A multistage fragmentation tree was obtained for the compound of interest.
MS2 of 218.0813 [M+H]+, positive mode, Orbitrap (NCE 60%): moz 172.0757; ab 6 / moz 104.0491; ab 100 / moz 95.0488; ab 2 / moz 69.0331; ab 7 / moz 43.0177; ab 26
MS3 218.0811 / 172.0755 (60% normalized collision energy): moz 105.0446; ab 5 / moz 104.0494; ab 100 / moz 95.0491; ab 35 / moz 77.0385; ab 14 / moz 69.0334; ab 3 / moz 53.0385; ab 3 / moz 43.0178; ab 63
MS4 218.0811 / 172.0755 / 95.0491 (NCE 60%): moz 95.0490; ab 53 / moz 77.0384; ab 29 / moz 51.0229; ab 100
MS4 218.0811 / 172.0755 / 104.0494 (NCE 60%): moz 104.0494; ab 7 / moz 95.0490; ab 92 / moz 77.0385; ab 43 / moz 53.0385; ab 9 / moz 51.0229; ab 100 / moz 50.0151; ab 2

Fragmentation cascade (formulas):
C12H12NO3+, minus CH2O2 gives C11H10NO+
Question: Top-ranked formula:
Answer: C12H11NO3
Question: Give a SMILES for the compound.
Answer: Cc1oc(-c2ccccc2)nc1CC(=O)O
